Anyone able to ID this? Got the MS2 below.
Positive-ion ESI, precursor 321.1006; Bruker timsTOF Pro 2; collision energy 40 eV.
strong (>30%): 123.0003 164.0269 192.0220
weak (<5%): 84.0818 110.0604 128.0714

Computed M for [M+H]+: 321.1006 - 1.0073 = 320.0933
formula_candidates=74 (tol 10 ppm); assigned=C16H17ClN2O3; error=+1.7 ppm; rdbe=9
Peak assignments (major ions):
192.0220 C10H7ClNO+, loss of C6H11NO2
164.0269 C9H7ClN+, loss of C7H11NO3
Confirmed: c1(C(=O)N2CCC(C(=O)O)CC2)c(Cl)c2ccccc2n1C (C16H17ClN2O3).
